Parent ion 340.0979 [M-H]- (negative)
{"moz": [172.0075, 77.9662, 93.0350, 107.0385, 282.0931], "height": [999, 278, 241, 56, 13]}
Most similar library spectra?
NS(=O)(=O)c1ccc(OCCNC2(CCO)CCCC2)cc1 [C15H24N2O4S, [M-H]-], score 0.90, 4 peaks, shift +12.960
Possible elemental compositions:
C13H17FN5O3P (-0.4 ppm), C14H19N3O5S (+1.9 ppm), C19H16FNO4 (-3.4 ppm), C9H17F2N7O3S (-8.8 ppm); 75 CHNOPSFCl formulas within 10 ppm
Formula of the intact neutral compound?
C14H19N3O5S
Fragment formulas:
172.0075 C6H6NO3S-, 107.0385 C6H5NO-, 93.0350 C6H5O-, 77.9662 NO2S-
Detected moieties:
amide, lactam, sulfonamide, benzene ring
Give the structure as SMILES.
NS(=O)(=O)c1ccc(OCC(=O)NC2CCCCNC2=O)cc1
Instrument:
Bruker timsTOF Pro 2
CE:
40 eV
Collision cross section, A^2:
171.4
